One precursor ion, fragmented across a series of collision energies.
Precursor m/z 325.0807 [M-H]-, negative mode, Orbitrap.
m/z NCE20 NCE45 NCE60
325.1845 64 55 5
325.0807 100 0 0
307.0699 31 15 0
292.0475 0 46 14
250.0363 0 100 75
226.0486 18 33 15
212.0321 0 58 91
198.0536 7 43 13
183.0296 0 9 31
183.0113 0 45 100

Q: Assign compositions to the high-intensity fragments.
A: 307.0699 C15H10F3N2O2-; 292.0475 C14H7F3N2O2-; 250.0363 C12H5F3N2O-; 198.0536 C10H7F3N-; 183.0296 C9H4F3N-
Q: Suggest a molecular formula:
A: C15H13F3N2O3
Q: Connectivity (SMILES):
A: C(=O)(c1cc2ccc(C(F)(F)F)cc2[nH]c1=O)N1CC(C)(O)C1
